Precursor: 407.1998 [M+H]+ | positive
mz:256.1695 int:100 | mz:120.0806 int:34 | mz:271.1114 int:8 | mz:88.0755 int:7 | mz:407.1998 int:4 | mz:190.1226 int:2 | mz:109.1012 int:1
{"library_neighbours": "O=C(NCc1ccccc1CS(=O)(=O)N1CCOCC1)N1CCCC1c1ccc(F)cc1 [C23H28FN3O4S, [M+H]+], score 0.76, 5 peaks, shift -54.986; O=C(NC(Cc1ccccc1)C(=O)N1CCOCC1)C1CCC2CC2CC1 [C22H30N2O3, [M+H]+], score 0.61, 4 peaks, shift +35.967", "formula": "C21H30N2O4S", "smiles": "O=C(CC1CC2CCC1C2)NCc1ccccc1CS(=O)(=O)N1CCOCC1", "instrument": "Orbitrap ID-X", "collision_energy": "NCE 20%"}
